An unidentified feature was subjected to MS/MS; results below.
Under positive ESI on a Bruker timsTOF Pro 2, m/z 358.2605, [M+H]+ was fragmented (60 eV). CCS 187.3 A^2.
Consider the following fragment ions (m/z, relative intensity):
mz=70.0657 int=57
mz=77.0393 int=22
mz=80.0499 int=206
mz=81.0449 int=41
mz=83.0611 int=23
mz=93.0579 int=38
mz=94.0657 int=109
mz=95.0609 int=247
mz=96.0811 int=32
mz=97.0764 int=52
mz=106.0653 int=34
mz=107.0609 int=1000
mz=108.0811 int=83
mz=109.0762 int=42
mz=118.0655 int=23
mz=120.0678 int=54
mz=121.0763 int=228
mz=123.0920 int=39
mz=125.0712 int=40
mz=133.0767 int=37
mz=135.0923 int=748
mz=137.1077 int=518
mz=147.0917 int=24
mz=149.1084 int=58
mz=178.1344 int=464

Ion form [M+H]+; neutral M computed as 358.2605 - 1.0073 = 357.2532.
For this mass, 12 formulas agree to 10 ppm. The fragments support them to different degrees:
C20H31N5O +1.0 ppm, 99%
C17H32FN5O2 -2.2 ppm, 98%
C18H36N3O2P -3.6 ppm, 97%
Since C20H31N5O explains more fragment intensity than any rival, it was chosen (+1.0 ppm, RDBE 8).
MS2 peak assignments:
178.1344 C10H16N3+, loss of C10H16N2O
137.1077 C8H13N2+, loss of C12H19N3O
135.0923 C8H11N2+, loss of C12H21N3O
107.0609 C6H7N2+, loss of C14H25N3O
95.0609 C5H7N2+, loss of C15H25N3O
Matched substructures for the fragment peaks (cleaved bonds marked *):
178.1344 *CN1CCC(c2ccnn2C)CC1
95.0609 *c1cnn(CC)c1
Confirmed: CCn1cc(C2OCCCC2CN2CCC(c3ccnn3C)CC2)cn1 (C20H31N5O).
Note: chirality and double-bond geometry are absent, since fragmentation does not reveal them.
